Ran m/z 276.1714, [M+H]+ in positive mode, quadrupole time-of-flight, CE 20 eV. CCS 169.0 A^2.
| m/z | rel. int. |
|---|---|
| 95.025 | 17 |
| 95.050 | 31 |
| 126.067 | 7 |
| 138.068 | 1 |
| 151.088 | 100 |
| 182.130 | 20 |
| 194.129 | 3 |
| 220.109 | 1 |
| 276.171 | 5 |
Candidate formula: C15H21N3O2. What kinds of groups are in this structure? amide, furan, pyrazole. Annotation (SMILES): o1ccc(CN(C)C(=O)c2cnn(C(C)(C)C)c2)c1C.
